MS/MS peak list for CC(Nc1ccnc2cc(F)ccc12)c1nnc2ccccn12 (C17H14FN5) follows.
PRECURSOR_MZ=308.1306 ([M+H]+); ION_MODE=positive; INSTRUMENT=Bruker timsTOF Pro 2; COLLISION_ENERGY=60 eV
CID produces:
66.034  13
78.034  5
93.045  100
117.058  5
122.040  3
146.041  7
146.072  28
147.048  9
162.072  7
163.067  22
174.060  3
189.083  14
